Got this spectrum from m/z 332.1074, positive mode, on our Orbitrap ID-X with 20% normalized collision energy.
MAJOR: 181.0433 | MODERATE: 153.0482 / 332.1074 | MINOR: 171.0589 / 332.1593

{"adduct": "[M+H]+", "neutral_mass": "331.0991", "candidate_formulas": "C13H18FN3O4S (-0.2 ppm), C10H23Cl2N5OS (+0.3 ppm), C24H13NO (+1.2 ppm), C16H17N3O3S (+3.2 ppm); 30 CHNOPSFCl formulas within 5 ppm", "formula": "C16H17N3O3S", "fragments": "181.0433 C8H9N2OS+, 153.0482 C7H9N2S+", "smiles": "Cc1nc(C)cc(SCC(=O)Nc2cccc(C(=O)OC)c2)n1"}
